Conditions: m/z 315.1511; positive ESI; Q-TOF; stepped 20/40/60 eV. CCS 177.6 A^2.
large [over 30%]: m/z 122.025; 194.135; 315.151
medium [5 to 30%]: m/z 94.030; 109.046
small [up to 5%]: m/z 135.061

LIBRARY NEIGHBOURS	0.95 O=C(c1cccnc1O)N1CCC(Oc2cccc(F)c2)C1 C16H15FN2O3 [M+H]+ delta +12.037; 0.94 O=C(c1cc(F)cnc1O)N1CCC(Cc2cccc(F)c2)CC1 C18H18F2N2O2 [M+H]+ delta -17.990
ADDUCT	[M+H]+
NEUTRAL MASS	314.1431
FORMULA	C18H19FN2O2
DIAGNOSTIC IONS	109.046 = fluorobenzyl
SMILES	O=C(c1ccc[nH]c1=O)N1CCC(Cc2ccc(F)cc2)CC1
NAME	3-{4-[(4-fluorophenyl)methyl]piperidine-1-carbonyl}pyridin-2-ol
